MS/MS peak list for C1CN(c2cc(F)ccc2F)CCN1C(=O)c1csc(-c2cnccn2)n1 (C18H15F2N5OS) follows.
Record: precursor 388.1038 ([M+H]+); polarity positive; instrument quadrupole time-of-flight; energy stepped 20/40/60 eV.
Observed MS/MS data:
79.0303 (28), 123.0019 (56), 135.0019 (53), 162.0129 (258), 189.0240 (36), 190.0083 (999, C8H4N3OS+), 208.0181 (36), 233.0499 (214, C10H9N4OS+), 259.0653 (55, C12H11N4OS+), 345.0627 (192, C16H11F2N4OS+), 388.1050 (694, C18H16F2N5OS+)
Collision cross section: 191.4
